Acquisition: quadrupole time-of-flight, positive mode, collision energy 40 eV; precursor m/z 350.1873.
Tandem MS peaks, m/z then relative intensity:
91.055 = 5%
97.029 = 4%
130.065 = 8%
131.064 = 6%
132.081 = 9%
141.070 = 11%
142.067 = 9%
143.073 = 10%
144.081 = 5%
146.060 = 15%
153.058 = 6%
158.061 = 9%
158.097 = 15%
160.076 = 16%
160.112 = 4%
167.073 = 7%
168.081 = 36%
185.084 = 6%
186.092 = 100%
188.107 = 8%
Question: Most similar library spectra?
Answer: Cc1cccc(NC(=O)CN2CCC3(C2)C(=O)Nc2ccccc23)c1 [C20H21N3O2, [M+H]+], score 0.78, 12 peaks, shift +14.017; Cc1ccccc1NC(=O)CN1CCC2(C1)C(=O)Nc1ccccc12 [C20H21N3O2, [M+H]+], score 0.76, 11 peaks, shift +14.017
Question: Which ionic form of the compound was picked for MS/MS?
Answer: [M+H]+
Question: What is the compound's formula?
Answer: C21H23N3O2
Question: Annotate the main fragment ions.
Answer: 186.092 C12H12NO+; 168.081 C12H10N+; 160.076 C10H10NO+; 158.097 C11H12N+; 158.061 C10H8NO+; 143.073 C10H9N+; 142.067 C10H8N+; 132.081 C9H10N+
Question: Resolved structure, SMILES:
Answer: C1CC1(COCC)C(=O)Nc1cccc(Cn2cnc3ccccc32)c1
